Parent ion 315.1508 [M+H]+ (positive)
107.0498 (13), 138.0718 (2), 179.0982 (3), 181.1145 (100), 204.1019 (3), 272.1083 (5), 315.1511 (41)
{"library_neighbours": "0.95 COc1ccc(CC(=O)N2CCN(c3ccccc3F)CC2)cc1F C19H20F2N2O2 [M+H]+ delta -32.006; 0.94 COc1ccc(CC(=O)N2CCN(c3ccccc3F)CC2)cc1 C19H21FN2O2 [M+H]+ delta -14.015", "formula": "C18H19FN2O2", "smiles": "C1CN(C(=O)Cc2ccc(O)cc2)CCN1c1ccccc1F", "instrument": "Bruker timsTOF Pro 2", "collision_energy": "20 eV", "ccs": "177.8"}
